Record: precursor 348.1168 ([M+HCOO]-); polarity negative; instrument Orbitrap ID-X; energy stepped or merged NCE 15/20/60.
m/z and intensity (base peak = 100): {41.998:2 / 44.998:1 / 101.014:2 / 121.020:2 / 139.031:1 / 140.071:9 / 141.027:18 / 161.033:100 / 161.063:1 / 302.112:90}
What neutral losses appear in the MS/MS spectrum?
CH2O2 (formic acid from the adduct) to 302.112
Molecular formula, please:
C13H16F3N3O2
Structural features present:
alcohol, urea, pyridine, trifluoromethyl
Structure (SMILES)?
O=C(Nc1ccc(C(F)(F)F)nc1)NC1(CO)CCCC1
Name:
3-[1-(hydroxymethyl)cyclopentyl]-1-[6-(trifluoromethyl)pyridin-3-yl]urea
